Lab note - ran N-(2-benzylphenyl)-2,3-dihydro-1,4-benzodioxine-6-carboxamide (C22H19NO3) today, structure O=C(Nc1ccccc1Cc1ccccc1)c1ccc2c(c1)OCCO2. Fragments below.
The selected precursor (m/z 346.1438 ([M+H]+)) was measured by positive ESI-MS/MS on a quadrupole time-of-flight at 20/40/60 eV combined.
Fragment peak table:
mz: 65.0389, int: 29
mz: 77.0388, int: 28
mz: 79.0545, int: 24
mz: 91.0545, int: 999
mz: 107.0130, int: 157
mz: 132.0446, int: 115
mz: 135.0444, int: 148
mz: 137.0593, int: 23
mz: 149.0602, int: 29
mz: 163.0395, int: 830
mz: 268.0977, int: 26
mz: 346.1444, int: 594
CCS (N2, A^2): 178.8
